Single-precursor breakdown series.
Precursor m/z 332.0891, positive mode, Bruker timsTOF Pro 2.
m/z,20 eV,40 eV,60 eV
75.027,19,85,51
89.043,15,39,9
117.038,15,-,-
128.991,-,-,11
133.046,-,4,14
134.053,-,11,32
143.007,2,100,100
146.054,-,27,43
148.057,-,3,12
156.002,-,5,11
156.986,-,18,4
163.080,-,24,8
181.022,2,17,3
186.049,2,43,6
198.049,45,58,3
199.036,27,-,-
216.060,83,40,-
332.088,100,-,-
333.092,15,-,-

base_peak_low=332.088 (C15H20ClFNO2S+); base_peak_high=143.007 (C7H5ClF+)
Q: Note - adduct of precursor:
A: [M+H]+
Q: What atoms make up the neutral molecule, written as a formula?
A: C15H19ClFNO2S
Q: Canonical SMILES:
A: CSC(C)CC(=O)NC1CCOC1c1ccc(Cl)c(F)c1
Q: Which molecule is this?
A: rac-N-[(2R,3S)-2-(4-chloro-3-fluorophenyl)oxolan-3-yl]-3-(methylsulfanyl)butanamide
